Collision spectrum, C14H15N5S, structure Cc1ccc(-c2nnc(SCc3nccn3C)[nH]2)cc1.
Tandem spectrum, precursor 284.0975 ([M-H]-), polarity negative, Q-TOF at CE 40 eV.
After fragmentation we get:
161.031,999  189.037,696 [C9H7N3S-]  116.050,238  160.022,31
Ion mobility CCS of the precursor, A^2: 171.2
